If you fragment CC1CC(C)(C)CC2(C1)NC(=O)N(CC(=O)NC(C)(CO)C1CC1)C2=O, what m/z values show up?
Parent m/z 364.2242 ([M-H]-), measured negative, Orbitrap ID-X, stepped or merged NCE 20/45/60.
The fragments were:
41.998;0.49 (CNO-) / 84.009;0.02 (C3H2NO2-) / 169.098;0.05 (C8H13N2O2-) / 171.113;0.04 (C8H15N2O2-) / 178.123;0.03 (C11H16NO-) / 206.118;0.13 (C12H16NO2-) / 209.129;0.16 (C11H17N2O2-) / 223.145;0.07 (C12H19N2O2-) / 321.217;0.03 (C18H29N2O3-) / 364.224;1.00 (C19H30N3O4-)
